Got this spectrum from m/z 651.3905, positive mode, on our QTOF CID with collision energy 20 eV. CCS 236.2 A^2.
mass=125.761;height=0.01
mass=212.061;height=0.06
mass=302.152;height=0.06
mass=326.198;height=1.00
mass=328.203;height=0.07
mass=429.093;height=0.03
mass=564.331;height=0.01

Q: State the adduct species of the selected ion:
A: [2M+H]+
Q: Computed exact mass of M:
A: 325.1903
Q: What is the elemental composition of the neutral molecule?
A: C18H23N5O
Q: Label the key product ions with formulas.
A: 326.198 C18H24N5O+
